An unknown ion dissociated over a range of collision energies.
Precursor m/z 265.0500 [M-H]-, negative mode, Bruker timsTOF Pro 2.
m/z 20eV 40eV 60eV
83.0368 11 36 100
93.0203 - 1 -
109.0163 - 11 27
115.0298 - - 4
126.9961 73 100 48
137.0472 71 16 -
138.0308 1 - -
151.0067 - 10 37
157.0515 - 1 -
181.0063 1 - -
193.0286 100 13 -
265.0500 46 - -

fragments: 137.0472 C5H5N4O-; 126.9961 C6H4ClO-; 109.0163 C3HN4O-; 83.0368 C2H3N4-
formula: C11H11ClN4O2
smiles: c1(NC(=O)C(C)Oc2cccc(Cl)c2)nnc[nH]1
